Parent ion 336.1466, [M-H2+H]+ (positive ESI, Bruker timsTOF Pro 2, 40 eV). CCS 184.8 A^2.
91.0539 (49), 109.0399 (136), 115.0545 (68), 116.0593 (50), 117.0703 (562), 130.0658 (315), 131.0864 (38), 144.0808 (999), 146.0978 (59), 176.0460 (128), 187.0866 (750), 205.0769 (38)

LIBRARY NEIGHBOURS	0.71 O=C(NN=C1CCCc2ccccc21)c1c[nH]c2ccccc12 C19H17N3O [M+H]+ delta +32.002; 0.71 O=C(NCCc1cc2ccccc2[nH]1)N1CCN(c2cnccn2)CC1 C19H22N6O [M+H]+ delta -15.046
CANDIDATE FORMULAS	C11H24F4N3O2P (+2.2 ppm), C18H19N5O2 (+3.3 ppm), C10H20F5N5O2 (+3.7 ppm), C15H23ClF3N3 (+5.1 ppm), C13H17F2N9 (-7.5 ppm); 35 CHNOPSFCl formulas within 10 ppm
FORMULA	C18H19N5O2
DIAGNOSTIC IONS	91.0539 = benzyl/tropylium
GROUPS	amide, secondary amine, benzene ring, pyrazole
SMILES	Cn1ccc(-c2cc(C(=O)NCC3Cc4ccccc4CN3)no2)n1
